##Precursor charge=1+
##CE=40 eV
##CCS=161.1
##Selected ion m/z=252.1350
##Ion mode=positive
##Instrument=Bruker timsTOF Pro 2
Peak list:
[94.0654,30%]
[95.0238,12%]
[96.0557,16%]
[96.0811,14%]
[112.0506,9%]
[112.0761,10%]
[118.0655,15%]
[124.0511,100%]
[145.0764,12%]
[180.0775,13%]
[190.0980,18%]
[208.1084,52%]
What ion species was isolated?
[M+H]+
Molecular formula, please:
C12H17N3O3
Compound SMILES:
OCCOc1cncc(N2CC(O)C3(CC3)C2)n1
